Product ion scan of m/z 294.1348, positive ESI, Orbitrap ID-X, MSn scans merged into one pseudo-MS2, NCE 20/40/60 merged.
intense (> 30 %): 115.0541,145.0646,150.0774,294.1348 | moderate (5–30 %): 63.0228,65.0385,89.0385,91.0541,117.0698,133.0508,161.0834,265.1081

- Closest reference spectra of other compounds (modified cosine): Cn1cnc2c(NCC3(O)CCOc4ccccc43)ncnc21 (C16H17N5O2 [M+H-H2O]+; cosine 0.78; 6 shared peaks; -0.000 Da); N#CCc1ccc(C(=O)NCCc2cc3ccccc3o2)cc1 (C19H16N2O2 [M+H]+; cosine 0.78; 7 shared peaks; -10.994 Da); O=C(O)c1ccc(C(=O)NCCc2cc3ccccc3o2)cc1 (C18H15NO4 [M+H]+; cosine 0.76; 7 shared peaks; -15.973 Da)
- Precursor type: [M+H-H2O]+
- Which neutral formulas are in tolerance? C8H18F5N5O2 (+0.1 ppm), C16H17N5O2 (-0.4 ppm), C8H19ClFN9O (-1.4 ppm), C13H21ClF3N3 (+1.5 ppm), C15H21NO6 (+3.9 ppm); 14 CHNOPSFCl formulas within 5 ppm
- Neutral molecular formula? C16H17N5O2
- Which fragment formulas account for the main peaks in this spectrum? 265.1081 C15H13N4O+; 150.0774 C6H8N5+; 145.0646 C10H9O+; 117.0698 C9H9+; 115.0541 C9H7+
- What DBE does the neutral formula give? 11
- Functional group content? alcohol; benzene ring; imidazole; pyrimidine
- Which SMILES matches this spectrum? n1cnc(NCC(O)c2ccc3c(c2)CCO3)c2ncn(C)c12
